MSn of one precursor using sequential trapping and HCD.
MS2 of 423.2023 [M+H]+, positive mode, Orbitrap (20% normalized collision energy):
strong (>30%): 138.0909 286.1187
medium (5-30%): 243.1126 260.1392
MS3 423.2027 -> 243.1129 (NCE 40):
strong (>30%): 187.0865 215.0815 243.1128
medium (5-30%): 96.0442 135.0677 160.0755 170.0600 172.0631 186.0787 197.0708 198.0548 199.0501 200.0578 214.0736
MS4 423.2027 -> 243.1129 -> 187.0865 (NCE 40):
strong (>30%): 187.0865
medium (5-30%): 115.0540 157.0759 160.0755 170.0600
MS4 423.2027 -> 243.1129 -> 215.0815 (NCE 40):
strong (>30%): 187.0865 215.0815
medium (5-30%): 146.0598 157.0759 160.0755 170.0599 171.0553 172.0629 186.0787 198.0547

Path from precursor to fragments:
C23H27N4O4+ -(C9H12N2O2)-> C14H15N2O2+ -(C3H4O)-> C11H11N2O+
C23H27N4O4+ -(C9H12N2O2)-> C14H15N2O2+ -(C2H4)-> C12H11N2O2+
Which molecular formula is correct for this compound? C23H26N4O4. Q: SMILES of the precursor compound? CCOc1ccc(-c2ccc(=O)n(CCNC(=O)Nc3cc(C)ccc3OC)n2)cc1.
